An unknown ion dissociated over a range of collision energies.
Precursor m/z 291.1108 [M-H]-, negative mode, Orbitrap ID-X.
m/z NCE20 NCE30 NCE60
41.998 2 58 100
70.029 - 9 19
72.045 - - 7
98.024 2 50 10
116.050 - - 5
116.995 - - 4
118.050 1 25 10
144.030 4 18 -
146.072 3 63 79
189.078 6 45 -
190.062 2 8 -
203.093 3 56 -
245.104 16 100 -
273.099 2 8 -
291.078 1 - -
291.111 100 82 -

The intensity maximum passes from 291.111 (C13H15N4O4-) at low energy to 41.998 (CNO-) at high energy.
1. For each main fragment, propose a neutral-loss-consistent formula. 245.104 C12H13N4O2-; 203.093 C10H11N4O-; 189.078 C9H9N4O-; 146.072 C8H8N3-; 144.030 C5H6NO4-; 118.050 C4H8NO3-; 98.024 C4H4NO2-; 70.029 C3H4NO-
2. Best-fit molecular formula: C13H16N4O4
3. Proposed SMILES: Cc1cc2ncc(C(=O)NCC(C)(O)C(=O)O)c(C)n2n1
